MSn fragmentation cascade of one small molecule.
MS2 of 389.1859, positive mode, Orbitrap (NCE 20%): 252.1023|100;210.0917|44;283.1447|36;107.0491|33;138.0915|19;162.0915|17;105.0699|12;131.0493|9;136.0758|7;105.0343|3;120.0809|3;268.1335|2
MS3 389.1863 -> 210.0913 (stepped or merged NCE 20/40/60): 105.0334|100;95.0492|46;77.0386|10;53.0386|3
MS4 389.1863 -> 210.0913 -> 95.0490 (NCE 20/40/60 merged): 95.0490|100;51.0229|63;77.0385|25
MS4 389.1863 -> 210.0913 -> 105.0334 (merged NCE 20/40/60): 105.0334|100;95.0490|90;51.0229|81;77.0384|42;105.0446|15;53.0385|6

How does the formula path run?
C24H25N2O3+ -(C10H13NO2)-> C14H12NO+ -(C8H5N)-> C6H7O+
C24H25N2O3+ -(C10H13NO2)-> C14H12NO+ -(C7H7N)-> C7H5O+
ADDUCT: [M+H]+
FORMULA: C24H24N2O3
SMILES: c1cc(O)ccc1CN(C)C(=O)CC(NC(=O)c1ccccc1)c1ccccc1
